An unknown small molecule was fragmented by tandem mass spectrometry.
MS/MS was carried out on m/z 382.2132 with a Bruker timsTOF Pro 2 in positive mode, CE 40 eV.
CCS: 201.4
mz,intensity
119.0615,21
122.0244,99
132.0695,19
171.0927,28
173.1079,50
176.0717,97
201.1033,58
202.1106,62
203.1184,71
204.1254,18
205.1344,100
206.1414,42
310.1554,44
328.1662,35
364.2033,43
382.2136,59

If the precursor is [M+H]+, then M = 382.2132 - 1.0073 = 381.2059 Da.
The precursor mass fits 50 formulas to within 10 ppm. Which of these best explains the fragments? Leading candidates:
C22H27N3O3 +1.8 ppm, 100%
C17H28ClN7O +4.0 ppm, 100%
C16H28N7O2P +4.5 ppm, 100%
C15H24FN9O2 +5.8 ppm, 100%
Coverage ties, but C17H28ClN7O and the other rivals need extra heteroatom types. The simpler C22H27N3O3 is right (+1.8 ppm; RDBE 11).
Subformula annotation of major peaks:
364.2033 C22H26N3O2+, loss of water (H2O)
310.1554 C18H20N3O2+, loss of C4H8O
205.1344 C12H17N2O+, loss of C10H11NO2
203.1184 C12H15N2O+, loss of C10H13NO2
202.1106 C12H14N2O+, loss of C10H14NO2
201.1033 C12H13N2O+, loss of C10H15NO2
176.0717 C10H10NO2+, loss of C12H18N2O
173.1079 C11H13N2+, loss of C11H15NO3
122.0244 C6H4NO2+, loss of C16H24N2O
Best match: 2-cyclobutoxy-N-{2-[4-(hydroxymethyl)piperidin-1-yl]phenyl}pyridine-4-carboxamide (C22H27N3O3), SMILES n1ccc(C(=O)Nc2ccccc2N2CCC(CO)CC2)cc1OC1CCC1
